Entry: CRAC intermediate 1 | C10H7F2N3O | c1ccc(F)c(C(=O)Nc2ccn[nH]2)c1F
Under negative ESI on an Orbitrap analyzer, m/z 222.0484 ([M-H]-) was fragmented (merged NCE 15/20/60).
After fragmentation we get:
strong (>30%): 93.014 [C6H2F-] 108.020 [C4H2N3O-]
medium (5-30%): 52.019 [C3H2N-] 113.020 [C6H3F2-] 222.048 [C10H6F2N3O-]
weak (<5%): 41.998 [CNO-]
